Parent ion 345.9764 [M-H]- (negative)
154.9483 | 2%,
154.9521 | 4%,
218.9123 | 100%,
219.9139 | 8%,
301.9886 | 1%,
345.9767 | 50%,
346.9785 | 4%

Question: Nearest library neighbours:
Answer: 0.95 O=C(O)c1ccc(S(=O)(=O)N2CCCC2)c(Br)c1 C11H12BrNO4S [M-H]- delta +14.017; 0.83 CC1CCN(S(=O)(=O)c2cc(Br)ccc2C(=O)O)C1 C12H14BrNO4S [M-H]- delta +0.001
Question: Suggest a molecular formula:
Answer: C12H14BrNO4S
Question: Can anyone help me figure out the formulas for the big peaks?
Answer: 218.9123 C6H4BrO2S-
Question: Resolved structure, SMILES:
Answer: O=C(O)C1CCCCN1S(=O)(=O)c1ccc(Br)cc1
Question: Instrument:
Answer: Bruker timsTOF Pro 2
Question: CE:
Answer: 20 eV
Question: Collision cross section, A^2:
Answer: 167.2
